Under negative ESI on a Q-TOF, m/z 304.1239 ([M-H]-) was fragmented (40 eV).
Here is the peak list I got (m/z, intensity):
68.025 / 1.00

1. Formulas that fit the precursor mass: C14H19N5OS (+0.5 ppm), C15H20N3O2P (+6.1 ppm), C10H19N5O6 (-7.7 ppm), C16H17F2N3O (-9.2 ppm); 27 CHNOPSFCl formulas within 10 ppm
2. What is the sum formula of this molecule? C14H19N5OS
3. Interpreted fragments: 68.025 C2H2N3-
4. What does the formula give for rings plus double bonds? 8
5. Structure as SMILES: CC(Cn1cncn1)NC(=O)NC1CCCc2sccc21
6. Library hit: 1-(4,5,6,7-tetrahydro-1-benzothiophen-4-yl)-3-[1-(1H-1,2,4-triazol-1-yl)propan-2-yl]urea
